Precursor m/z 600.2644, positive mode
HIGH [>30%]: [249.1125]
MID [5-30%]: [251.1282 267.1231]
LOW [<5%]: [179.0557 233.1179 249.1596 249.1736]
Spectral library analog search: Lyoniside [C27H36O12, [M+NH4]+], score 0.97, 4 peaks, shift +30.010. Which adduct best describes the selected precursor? [M+NH4]+. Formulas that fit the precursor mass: C29H37ClF2N2O6 (-0.4 ppm), C25H41ClF5O5P (+0.9 ppm), C28H38O13 (-1.1 ppm), C24H42N2O10S2 (+4.3 ppm), C32H39Cl2F3O2 (+4.6 ppm); 294 CHNOPSFCl formulas within 5 ppm. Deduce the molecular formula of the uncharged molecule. C28H38O13. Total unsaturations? 10. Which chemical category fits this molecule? Lignan glycosides. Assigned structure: COc1cc(C2c3c(cc(OC)c(O)c3OC)CC(COC3OC(CO)C(O)C(O)C3O)C2CO)cc(OC)c1O. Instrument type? Orbitrap ID-X. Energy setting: NCE 20.
